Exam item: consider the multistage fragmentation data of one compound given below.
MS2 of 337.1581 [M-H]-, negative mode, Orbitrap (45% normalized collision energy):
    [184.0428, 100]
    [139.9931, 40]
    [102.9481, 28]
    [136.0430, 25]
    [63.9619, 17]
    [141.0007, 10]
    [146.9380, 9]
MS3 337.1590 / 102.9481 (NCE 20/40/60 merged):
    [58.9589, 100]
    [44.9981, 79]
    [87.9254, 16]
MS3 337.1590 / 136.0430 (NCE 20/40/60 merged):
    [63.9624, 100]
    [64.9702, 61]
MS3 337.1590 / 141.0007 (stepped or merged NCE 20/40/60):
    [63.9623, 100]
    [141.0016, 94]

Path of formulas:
C17H25N2O3S-, minus C13H15NO gives C4H10NO2S-
C17H25N2O3S-, minus C11H20N2O gives C6H5O2S-
Formula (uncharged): C17H26N2O3S. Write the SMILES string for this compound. CCN(CC)S(=O)(=O)c1ccc(C(=O)NC2CCCCC2)cc1.
